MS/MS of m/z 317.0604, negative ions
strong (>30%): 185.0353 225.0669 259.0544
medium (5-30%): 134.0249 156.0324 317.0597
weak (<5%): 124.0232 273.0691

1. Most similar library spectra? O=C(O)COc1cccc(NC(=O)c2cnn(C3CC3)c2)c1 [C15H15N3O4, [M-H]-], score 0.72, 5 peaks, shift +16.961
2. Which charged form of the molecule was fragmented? [M-H]-
3. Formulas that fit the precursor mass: C15H14N2O4S (+0.8 ppm), C10H17F3N2O2S2 (-2.1 ppm), C10H15ClN6O2S (+3.5 ppm), C8H17ClFN4O4P (+5.3 ppm), C9H16F2N2O6S (-6.4 ppm); 80 CHNOPSFCl formulas within 10 ppm
4. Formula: C15H14N2O4S
5. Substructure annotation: carboxylic acid; amide; benzene ring; thiazole
6. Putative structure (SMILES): O=C(O)COc1cccc(NC(=O)c2csc(C3CC3)n2)c1
7. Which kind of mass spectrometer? Bruker timsTOF Pro 2
8. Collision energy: stepped 20/40/60 eV
9. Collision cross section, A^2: 185.7
